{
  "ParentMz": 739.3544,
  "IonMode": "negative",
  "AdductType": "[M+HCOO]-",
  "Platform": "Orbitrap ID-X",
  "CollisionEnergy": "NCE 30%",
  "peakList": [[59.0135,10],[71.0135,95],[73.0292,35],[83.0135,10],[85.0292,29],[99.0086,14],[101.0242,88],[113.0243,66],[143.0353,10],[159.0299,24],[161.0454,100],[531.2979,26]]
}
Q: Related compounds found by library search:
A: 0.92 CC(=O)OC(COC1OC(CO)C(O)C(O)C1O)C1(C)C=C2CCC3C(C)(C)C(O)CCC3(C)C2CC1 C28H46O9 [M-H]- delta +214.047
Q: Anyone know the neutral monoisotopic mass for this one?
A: 694.3564
Q: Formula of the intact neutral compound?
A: C36H54O13
Q: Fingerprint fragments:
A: 113.0243 = hexuronic-acid or hexose ring fragment, 59.0135 = acetate or sugar cross-ring ion
Q: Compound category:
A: Steroids and steroid derivatives / Steroid lactones
Q: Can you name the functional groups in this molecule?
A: lactone, aldehyde, alcohol, methoxy, glycoside, steroid-type tetracycle
Q: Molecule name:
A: Boivinide c
Q: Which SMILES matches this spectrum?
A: COC1CC(OC2CCC3(C=O)C(CCC4C3CCC3(C)C(C5=CC(=O)OC5)CCC43O)C2)OC(C)C1OC1OC(CO)C(O)C(O)C1O
Q: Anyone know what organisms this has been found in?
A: Strophanthus boivinii
